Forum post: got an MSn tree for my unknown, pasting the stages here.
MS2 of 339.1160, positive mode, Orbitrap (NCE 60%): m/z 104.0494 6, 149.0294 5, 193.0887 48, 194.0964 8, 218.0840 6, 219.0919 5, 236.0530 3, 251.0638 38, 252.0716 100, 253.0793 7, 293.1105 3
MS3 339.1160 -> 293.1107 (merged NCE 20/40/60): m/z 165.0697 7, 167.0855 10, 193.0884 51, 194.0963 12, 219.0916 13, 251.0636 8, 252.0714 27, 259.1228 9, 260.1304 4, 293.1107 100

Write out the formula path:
C19H19N2O2S+ -(CH2O2)-> C18H17N2S+
ADDUCT: [M+H]+
FORMULA: C19H18N2O2S
SMILES: CCC(Sc1nc(-c2ccccc2)c(-c2ccccc2)[nH]1)C(=O)O
